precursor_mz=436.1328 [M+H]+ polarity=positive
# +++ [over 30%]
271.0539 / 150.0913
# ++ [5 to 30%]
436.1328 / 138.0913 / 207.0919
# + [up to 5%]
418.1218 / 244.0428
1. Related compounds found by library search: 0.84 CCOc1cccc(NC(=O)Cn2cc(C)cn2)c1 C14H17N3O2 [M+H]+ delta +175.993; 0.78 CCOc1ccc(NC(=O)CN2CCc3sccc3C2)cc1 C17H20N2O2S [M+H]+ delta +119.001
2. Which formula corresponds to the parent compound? C23H21N3O4S
3. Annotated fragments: 271.0539 C14H11N2O2S+, 207.0919 C14H11N2+, 150.0913 C9H12NO+, 138.0913 C8H12NO+
4. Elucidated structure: COc1ccc(C)cc1NC(=O)CN1N=C(c2ccccc2)c2ccccc2S1(=O)=O
5. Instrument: Orbitrap ID-X
6. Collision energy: 20% (normalized)
